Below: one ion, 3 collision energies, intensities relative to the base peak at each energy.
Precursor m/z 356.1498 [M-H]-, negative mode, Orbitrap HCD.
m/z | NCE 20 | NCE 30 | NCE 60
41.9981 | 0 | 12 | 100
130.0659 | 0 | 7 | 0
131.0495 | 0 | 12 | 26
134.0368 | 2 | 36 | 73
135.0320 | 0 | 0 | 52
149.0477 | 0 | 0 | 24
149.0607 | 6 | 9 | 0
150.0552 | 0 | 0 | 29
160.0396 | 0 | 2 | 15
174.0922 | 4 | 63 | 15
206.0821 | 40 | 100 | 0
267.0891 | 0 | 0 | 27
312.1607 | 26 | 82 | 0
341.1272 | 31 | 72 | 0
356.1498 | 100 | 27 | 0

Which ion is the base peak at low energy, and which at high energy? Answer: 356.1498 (C20H22NO5-) and 41.9981 (CNO-), respectively.
1. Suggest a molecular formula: C20H23NO5
2. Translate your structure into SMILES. COc1ccc(OC)c(C(C)NC(=O)CCc2ccc(C(=O)O)cc2)c1
3. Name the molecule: 4-(2-{[1-(2,5-dimethoxyphenyl)ethyl]carbamoyl}ethyl)benzoic acid
